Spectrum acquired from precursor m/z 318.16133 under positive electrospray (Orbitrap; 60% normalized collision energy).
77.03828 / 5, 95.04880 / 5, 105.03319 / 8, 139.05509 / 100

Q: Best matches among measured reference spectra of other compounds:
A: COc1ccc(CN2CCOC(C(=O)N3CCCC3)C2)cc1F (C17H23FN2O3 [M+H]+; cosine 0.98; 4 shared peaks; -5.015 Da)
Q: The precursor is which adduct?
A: [M+H]+
Q: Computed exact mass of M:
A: 317.1540
Q: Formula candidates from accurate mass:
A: C17H20FN3O2 (+0.3 ppm), C10H20FN9S (-1.9 ppm), C19H24ClNO (-1.9 ppm), C20H19N3O (+3.9 ppm); 15 CHNOPSFCl formulas within 5 ppm
Q: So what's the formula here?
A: C17H20FN3O2
Q: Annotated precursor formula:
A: C17H21FN3O2+
Q: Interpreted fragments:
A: 139.05509 C8H8FO+; 105.03319 C7H5O+; 95.04880 C6H7O+; 77.03828 C6H5+
Q: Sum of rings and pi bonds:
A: 9
Q: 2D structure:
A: COc1ccc(Cn2cc3c(n2)CC(C)(C)CNC3=O)cc1F
